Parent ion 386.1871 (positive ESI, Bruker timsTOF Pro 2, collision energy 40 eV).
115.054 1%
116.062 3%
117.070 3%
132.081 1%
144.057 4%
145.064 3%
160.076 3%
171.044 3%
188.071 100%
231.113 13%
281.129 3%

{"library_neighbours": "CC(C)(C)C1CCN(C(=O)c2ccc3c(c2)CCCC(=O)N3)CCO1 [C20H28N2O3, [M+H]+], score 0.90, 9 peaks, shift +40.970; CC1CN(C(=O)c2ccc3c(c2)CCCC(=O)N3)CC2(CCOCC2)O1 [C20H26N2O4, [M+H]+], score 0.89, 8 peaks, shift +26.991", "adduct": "[M+H]+", "formula": "C24H23N3O2", "fragments": "281.129 C17H17N2O2+; 231.113 C13H15N2O2+; 188.071 C11H10NO2+; 160.076 C10H10NO+; 117.070 C9H9+", "rdbe": "15", "name": "7-{1-phenyl-1H,2H,3H,4H-pyrrolo[1,2-a]pyrazine-2-carbonyl}-2,3,4,5-tetrahydro-1H-1-benzazepin-2-one", "smiles": "c1cc2n(c1)CCN(C(=O)c1ccc3c(c1)CCCC(=O)N3)C2c1ccccc1"}
